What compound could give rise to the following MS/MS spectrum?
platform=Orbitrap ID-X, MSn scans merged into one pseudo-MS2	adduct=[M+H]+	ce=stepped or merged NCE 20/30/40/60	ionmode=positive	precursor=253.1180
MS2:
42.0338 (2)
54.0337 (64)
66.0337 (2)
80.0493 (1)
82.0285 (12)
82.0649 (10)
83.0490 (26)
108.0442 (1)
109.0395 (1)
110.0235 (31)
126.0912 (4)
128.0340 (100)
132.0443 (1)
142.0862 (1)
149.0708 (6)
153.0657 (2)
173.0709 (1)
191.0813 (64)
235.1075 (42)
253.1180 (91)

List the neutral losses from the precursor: H2O (water) to 235.1075. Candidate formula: C12H16N2O4. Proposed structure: O=C(O)CC1CCN(C(=O)c2coc(C)n2)CC1.
